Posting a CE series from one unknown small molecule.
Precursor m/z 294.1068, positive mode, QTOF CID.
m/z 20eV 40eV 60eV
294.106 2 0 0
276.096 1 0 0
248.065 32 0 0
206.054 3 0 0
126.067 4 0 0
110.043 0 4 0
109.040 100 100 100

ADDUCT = [M+H]+
FRAGMENTS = 248.065 C9H9F3N3O2+; 109.040 C5H5N2O+
FORMULA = C11H14F3N3O3
NAME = ethyl 4,4,4-trifluoro-3-[(1-methyl-1H-pyrazol-3-yl)formamido]butanoate
SMILES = c1cc(C(=O)NC(CC(=O)OCC)C(F)(F)F)nn1C
